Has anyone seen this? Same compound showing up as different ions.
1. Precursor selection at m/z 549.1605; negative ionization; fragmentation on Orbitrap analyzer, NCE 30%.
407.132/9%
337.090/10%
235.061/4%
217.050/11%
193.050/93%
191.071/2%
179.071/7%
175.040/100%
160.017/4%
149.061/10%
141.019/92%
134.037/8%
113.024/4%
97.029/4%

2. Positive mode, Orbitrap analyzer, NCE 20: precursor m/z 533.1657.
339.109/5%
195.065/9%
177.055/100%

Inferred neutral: 550.1678 from 549.1605 as [M-H]-; 550.1690 from 533.1657 as [M+H-H2O]+
Formula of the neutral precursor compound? C26H30O13. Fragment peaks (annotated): from the [M+H-H2O]+ precursor, 339.109 C16H19O8+, 195.065 C10H11O4+, 177.055 C10H9O3+. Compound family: Hydroxycinnamic acids and derivatives. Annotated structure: C=CC1C(OC2OC(CO)C(O)C(OC(=O)C=Cc3ccc(O)c(OC)c3)C2O)OC=C2C(=O)OCCC21O.
